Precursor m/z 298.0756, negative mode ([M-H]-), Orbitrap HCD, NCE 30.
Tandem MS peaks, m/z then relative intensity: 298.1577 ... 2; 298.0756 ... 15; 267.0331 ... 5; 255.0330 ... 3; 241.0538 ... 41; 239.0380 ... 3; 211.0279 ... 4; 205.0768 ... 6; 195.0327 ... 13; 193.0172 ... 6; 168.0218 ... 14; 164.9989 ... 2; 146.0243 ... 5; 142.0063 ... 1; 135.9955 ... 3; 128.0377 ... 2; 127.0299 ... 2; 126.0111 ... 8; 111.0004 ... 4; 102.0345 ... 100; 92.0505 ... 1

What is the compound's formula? C16H14ClN3O
SMILES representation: CNC(=O)c1cc(Cl)ccc1NCc1ccc(C#N)cc1
